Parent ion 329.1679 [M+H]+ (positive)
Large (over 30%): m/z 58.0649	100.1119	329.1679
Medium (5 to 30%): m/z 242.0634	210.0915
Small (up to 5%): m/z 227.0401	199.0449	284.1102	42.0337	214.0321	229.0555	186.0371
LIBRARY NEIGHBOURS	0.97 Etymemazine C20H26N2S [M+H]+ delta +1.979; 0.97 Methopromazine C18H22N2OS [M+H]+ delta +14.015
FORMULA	C19H24N2OS
FRAGMENTS	242.0634 C14H12NOS+, 227.0401 C13H9NOS+, 210.0915 C14H12NO+, 199.0449 C12H9NS+, 100.1119 C6H14N+, 58.0649 C3H8N+
RDBE	9
SMILES	COc1ccc2c(c1)N(CC(C)CN(C)C)c1ccccc1S2
NAME	Levomepromazine
INSTRUMENT	Orbitrap ID-X
COLLISION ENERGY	NCE 20/30/60 merged
